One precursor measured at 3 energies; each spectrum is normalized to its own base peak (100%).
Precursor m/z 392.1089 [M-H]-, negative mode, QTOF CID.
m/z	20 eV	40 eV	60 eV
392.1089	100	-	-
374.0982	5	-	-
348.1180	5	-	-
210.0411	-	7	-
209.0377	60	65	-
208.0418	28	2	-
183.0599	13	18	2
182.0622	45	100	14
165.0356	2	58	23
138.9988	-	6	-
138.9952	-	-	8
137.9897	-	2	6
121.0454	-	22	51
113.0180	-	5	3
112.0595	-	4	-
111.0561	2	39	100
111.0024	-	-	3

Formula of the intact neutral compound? C18H20FN3O4S
SMILES: CC(C)C(=O)Nc1nc(CC(=O)NC(Cc2ccc(F)cc2)C(=O)O)cs1
Q: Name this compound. 3-(4-fluorophenyl)-2-{2-[2-(2-methylpropanamido)-1,3-thiazol-4-yl]acetamido}propanoic acid
